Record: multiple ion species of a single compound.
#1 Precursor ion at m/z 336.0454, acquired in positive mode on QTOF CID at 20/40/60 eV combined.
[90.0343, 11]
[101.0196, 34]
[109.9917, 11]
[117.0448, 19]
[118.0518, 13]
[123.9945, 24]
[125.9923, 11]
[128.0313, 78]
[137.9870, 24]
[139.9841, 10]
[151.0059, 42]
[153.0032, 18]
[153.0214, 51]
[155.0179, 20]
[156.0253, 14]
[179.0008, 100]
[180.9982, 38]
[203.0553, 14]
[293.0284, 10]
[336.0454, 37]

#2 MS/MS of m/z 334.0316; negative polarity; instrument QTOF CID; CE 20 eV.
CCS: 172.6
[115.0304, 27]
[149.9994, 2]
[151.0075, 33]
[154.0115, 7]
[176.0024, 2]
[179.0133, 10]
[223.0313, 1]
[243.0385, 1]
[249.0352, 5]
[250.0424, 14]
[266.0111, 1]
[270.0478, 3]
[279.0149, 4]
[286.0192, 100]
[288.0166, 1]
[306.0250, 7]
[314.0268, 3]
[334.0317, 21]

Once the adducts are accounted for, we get 335.0381 from 336.0454 as [M+H]+, 335.0389 from 334.0316 as [M-H]-.
formula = C14H8ClF2N5O
fragments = from the [M-H]- precursor, 179.0133 C7H4ClN4-, 154.0115 C7H2F2NO-
smiles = O=C(Nc1ccc(F)cc1F)c1ccc(-n2cnnn2)cc1Cl
